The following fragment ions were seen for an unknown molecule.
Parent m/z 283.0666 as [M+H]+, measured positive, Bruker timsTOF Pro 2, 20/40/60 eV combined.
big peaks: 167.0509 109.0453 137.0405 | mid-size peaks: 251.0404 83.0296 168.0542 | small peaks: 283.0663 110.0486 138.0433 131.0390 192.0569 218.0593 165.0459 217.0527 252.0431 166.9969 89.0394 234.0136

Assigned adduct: [M+H]+. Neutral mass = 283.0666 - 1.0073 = 282.0593 Da.
44 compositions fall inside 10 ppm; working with C11H11FN4O2S (+2.3 ppm; RDBE 8).
Fragment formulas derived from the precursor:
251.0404 C10H8FN4OS+, loss of methanol (CH4O)
167.0509 C9H8FO2+, loss of C2H4N4S
137.0405 C8H6FO+, loss of C3H6N4OS
109.0453 C7H6F+, loss of C4H6N4O2S; fluorobenzyl
Suggested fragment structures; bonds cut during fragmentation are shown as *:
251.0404 *C(=O)c1cc(F)ccc1CSc1nnc(N)[nH]1
167.0509 *Cc1ccc(F)cc1C(=O)OC
137.0405 *Cc1ccc(F)cc1C(*)=O
109.0453 *Cc1ccc(F)cc1*
Result: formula C11H11FN4O2S, SMILES COC(=O)c1cc(F)ccc1CSc1nnc(N)[nH]1
